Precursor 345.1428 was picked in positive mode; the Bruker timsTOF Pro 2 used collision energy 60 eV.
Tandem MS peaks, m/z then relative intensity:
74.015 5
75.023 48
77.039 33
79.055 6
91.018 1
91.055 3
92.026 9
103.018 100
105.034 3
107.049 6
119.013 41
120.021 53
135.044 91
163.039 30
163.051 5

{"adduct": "[M+H]+", "neutral_mass": "344.1348", "fragments": "135.044 C8H7O2+, 120.021 C7H4O2+, 103.018 C7H3O+", "diagnostic_ions": "105.034 = benzoyl; 77.039 = phenyl", "formula": "C16H19F3N2O3", "rdbe": "7", "smiles": "COC(=O)c1ccc(C(=O)N2CCN(C(C)C(F)(F)F)CC2)cc1"}
